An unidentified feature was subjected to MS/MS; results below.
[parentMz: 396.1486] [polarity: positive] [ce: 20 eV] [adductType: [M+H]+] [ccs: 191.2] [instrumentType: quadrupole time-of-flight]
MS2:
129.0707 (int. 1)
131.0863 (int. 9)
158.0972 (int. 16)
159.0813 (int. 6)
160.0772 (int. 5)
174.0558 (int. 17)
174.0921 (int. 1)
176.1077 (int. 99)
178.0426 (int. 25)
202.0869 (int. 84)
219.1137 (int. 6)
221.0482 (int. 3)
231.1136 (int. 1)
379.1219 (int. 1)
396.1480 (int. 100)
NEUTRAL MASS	395.1401
PRECURSOR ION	C22H23ClN3O2+
FRAGMENTS	202.0869 C12H12NO2+; 178.0426 C10H9ClN+; 176.1077 C11H14NO+; 174.0558 C10H8NO2+; 160.0772 C10H10NO+; 159.0813 C11H11O+; 158.0972 C11H12N+; 131.0863 C10H11+
FORMULA	C22H22ClN3O2
RDBE	13
GROUPS	urea, benzene ring, indole, pyrrolidine, aryl chloride
SMILES	c12ccccc1COC21CCN(C(=O)NCCc2c[nH]c3cc(Cl)ccc23)C1
NAME	N-[2-(6-chloro-1H-indol-3-yl)ethyl]-3H-spiro[2-benzofuran-1,3'-pyrrolidine]-1'-carboxamide
